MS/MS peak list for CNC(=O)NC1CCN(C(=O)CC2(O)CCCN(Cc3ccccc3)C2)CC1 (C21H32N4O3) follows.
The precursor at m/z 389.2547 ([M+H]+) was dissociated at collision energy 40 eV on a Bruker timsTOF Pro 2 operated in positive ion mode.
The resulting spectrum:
(91.055 37) <C7H7+>; (96.081 10) <C6H10N+>; (123.069 6); (127.088 4) <C6H11N2O+>; (186.128 100) <C13H16N+>; (214.123 13) <C14H16NO+>; (340.202 10) <C20H26N3O2+>; (371.244 14) <C21H31N4O2+>
Ion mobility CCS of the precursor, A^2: 190.9
